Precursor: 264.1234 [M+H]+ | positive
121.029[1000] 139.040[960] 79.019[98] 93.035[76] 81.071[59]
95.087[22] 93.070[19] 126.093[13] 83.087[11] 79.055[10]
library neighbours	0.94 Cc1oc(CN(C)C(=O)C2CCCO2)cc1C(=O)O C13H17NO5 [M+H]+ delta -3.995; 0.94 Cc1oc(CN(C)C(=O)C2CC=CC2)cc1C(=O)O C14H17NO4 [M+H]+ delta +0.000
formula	C14H17NO4
fragments	139.040 C7H7O3+; 121.029 C7H5O2+; 93.035 C6H5O+; 81.071 C6H9+; 79.019 C5H3O+
smiles	Cc1oc(CNC(=O)C2CC=CCC2)cc1C(=O)O
instrument	Bruker timsTOF Pro 2
collision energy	40 eV
ccs	165.9
